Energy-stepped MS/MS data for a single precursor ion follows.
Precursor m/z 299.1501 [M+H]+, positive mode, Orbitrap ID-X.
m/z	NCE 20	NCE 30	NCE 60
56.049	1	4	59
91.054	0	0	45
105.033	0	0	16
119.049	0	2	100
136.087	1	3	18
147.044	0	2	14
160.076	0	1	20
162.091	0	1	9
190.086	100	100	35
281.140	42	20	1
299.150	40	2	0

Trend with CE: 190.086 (C11H12NO2+) dominant early, 119.049 (C8H7O+) dominant late.
Q: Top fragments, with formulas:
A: 281.140 C16H17N4O+, 190.086 C11H12NO2+, 160.076 C10H10NO+, 147.044 C9H7O2+, 136.087 C7H10N3+, 119.049 C8H7O+, 105.033 C7H5O+, 91.054 C7H7+
Q: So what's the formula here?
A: C16H18N4O2
Q: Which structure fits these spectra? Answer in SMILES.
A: Cc1cnc(NCCN2Cc3ccccc3OCC2=O)nc1
